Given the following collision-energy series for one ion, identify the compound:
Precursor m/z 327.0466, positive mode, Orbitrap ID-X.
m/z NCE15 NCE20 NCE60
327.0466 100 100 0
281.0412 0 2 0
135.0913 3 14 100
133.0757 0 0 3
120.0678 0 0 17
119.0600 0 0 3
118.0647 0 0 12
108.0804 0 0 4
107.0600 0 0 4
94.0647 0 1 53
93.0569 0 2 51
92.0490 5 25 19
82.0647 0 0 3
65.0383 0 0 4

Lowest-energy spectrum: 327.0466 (C13H15N2O4S2+) on top. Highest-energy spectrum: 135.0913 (C8H11N2+) on top.
1. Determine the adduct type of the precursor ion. [M+H]+
2. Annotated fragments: 135.0913 C8H11N2+, 120.0678 C7H8N2+, 118.0647 C8H8N+, 94.0647 C6H8N+, 93.0569 C6H7N+, 92.0490 C6H6N+
3. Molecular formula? C13H14N2O4S2
4. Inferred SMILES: CC(C(=O)O)N(Cc1cccnc1)S(=O)(=O)c1ccsc1
5. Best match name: 2-{N-[(pyridin-3-yl)methyl]thiophene-3-sulfonamido}propanoic acid
